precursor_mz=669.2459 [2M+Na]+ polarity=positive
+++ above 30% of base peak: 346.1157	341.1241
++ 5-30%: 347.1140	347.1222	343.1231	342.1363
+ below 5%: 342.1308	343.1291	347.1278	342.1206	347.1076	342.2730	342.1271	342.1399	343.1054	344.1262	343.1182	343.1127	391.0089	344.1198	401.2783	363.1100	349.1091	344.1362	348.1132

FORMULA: C18H17N3O3
FRAGMENTS: 346.1157 C18H17N3NaO3+
INSTRUMENT: Bruker timsTOF Pro 2
COLLISION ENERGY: 20 eV
CCS: 253.7
